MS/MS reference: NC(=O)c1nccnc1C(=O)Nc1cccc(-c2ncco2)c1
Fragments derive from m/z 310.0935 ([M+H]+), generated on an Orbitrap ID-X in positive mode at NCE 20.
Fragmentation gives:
**over 30%** 161.0709 293.0670
**5 to 30%** 150.0298 249.0772
